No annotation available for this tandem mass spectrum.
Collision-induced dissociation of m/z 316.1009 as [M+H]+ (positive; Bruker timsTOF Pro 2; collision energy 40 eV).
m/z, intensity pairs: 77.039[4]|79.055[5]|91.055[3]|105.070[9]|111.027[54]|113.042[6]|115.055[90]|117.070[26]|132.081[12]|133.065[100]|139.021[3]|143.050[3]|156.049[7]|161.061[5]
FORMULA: C17H17NO3S
SMILES: CC(C(=O)NC1CC(C(=O)O)c2ccccc21)c1cccs1
